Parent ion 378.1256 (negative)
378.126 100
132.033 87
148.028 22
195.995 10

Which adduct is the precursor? [M-H]-. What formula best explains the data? C16H21N5O4S. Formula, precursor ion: C16H20N5O4S-. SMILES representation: O=C(CN1CCN(S(=O)(=O)c2ccc3[nH]c(=O)[nH]c3c2)CC1)NC1CC1. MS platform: Bruker timsTOF Pro 2. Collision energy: 20/40/60 eV combined. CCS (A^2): 193.5.
